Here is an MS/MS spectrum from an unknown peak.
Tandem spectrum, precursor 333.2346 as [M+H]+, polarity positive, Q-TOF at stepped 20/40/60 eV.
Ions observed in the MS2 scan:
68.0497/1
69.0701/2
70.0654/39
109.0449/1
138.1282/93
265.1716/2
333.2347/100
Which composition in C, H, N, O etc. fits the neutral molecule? C20H29FN2O. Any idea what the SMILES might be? CC(C)(CNC(=O)C1CCCN1C1CCCC1)c1cccc(F)c1.
